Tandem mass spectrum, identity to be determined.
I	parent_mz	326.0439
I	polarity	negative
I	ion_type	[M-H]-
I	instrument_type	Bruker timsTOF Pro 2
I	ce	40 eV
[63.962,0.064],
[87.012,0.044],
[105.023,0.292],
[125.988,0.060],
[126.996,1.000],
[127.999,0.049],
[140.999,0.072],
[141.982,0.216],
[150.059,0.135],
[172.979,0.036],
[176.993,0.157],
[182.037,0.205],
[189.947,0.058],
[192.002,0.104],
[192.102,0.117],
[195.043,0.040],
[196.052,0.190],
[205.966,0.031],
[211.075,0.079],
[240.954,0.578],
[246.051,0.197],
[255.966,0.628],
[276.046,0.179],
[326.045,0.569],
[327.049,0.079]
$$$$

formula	C12H16ClF2NO3S
groups	sulfonamide; benzene ring; aryl chloride
smiles	CCC(C)(C)NS(=O)(=O)c1ccc(OC(F)F)c(Cl)c1
name	3-chloro-4-(difluoromethoxy)-N-(2-methylbutan-2-yl)benzene-1-sulfonamide
